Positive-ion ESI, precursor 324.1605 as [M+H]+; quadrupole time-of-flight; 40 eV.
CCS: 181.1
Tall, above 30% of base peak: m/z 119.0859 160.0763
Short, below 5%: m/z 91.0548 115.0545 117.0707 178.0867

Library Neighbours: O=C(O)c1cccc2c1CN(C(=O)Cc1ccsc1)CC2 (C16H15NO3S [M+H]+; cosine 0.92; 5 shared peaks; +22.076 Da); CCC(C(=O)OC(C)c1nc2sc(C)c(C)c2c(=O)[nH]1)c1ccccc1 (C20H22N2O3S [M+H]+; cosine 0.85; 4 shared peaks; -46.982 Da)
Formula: C20H21NO3
Smiles: c12c(cccc1C(=O)O)CCN(C(=O)Cc1ccc(C)c(C)c1)C2
